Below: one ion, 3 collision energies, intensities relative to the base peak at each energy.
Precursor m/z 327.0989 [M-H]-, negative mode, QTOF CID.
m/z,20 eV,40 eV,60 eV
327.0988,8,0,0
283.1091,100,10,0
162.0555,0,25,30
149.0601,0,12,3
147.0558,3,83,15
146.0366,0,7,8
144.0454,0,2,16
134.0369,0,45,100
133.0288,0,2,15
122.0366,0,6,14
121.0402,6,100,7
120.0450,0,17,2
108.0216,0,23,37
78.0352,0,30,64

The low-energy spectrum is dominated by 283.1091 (C16H15N2O3-), the high-energy spectrum by 134.0369 (C8H6O2-).
fragments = 283.1091 C16H15N2O3-; 162.0555 C9H8NO2-; 149.0601 C9H9O2-; 147.0558 C8H7N2O-; 144.0454 C9H6NO-; 134.0369 C8H6O2-; 133.0288 C8H5O2-; 122.0366 C7H6O2-
formula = C17H16N2O5
smiles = N(C(=O)c1ccc(C(=O)O)nc1)C1COc2c(cccc2OC)C1
